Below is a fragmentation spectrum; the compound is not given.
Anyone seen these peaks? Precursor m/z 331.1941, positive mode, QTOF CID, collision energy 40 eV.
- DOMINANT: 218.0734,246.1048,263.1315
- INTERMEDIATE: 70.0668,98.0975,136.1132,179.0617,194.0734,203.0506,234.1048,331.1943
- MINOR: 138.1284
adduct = [M+H]+
formula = C18H23FN4O
groups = methoxy, tertiary amine, benzene ring, pyrrolidine, pyrimidine, aryl fluoride
name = N-(1-cyclopentylpyrrolidin-3-yl)-8-fluoro-7-methoxyquinazolin-4-amine
smiles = COc1ccc2c(NC3CCN(C4CCCC4)C3)ncnc2c1F
